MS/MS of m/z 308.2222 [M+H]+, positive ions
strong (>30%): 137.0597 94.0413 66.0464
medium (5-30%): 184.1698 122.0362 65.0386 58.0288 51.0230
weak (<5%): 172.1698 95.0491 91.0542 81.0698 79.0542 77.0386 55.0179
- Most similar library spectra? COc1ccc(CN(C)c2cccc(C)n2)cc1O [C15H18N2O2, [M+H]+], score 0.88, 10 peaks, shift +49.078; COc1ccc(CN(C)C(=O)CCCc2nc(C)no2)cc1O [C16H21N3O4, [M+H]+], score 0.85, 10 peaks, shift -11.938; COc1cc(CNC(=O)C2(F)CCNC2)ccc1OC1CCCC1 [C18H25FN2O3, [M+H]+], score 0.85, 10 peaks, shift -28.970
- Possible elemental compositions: C18H29NO3 (+0.6 ppm), C16H31F2NS (+1.3 ppm), C11H29N7OS (-1.6 ppm), C12H30N5O2P (+3.9 ppm); 6 CHNOPSFCl formulas within 5 ppm
- Neutral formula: C18H29NO3
- Main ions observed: 137.0597 C8H9O2+; 122.0362 C7H6O2+; 94.0413 C6H6O+; 66.0464 C5H6+; 65.0386 C5H5+
- IHD? 5
- What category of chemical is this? Phenols / Methoxyphenols
- Biosynthetic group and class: Alkaloids > Pseudoalkaloids > Capsaicins and Capsaicinoids
- Substructure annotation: amide, phenol, methoxy, benzene ring
- Predicted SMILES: COc1cc(CNC(=O)CCCCCCC(C)C)ccc1O
- Record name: Dihydrocapsaicin
- Genus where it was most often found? Capsicum
- Instrument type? Orbitrap ID-X, MSn scans merged into one pseudo-MS2
- Energy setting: stepped or merged NCE 15/20/40/60
